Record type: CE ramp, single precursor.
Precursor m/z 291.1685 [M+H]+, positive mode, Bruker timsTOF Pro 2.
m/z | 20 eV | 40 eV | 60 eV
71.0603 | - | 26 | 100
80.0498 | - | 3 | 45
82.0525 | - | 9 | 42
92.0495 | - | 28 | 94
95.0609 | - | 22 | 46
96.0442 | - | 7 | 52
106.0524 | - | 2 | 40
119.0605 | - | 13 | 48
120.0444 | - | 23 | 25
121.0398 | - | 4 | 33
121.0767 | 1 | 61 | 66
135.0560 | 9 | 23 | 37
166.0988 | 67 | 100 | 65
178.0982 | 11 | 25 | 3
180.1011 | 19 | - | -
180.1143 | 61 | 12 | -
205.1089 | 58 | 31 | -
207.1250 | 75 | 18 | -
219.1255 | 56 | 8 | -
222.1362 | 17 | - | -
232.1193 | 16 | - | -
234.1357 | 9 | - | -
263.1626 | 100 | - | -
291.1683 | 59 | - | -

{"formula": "C12H18N8O", "smiles": "CN(C)c1nc(O)cc(C2CCN(c3nnnn3C)C2)n1"}
